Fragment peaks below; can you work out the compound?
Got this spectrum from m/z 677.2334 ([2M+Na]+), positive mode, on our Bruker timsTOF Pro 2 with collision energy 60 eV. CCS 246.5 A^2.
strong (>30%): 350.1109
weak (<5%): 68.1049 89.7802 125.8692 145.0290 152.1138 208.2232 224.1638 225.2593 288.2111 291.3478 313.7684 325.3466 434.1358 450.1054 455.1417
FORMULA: C17H17N3O4
SMILES: N1(C(=O)c2cc3ccccc3o2)CC(OC)CC1c1nc(C)no1
